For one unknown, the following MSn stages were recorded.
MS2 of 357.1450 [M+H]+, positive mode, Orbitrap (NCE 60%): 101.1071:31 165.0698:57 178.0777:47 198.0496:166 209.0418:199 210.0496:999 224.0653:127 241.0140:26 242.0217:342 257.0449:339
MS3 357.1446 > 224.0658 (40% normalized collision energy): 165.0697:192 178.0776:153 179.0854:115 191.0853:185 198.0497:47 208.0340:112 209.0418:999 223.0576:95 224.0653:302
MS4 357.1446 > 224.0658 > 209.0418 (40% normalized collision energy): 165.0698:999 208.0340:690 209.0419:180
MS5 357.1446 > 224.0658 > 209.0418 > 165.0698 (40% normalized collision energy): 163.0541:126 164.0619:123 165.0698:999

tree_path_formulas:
C20H25N2S2+ -(C5H13N2S)-> C15H12S+ -(CH3)-> C14H9S+ -(CS)-> C13H9+
Formula	C20H24N2S2
Class	Dibenzothiepins
Smiles	CSc1ccc2c(c1)C(N1CCN(C)CC1)Cc1ccccc1S2
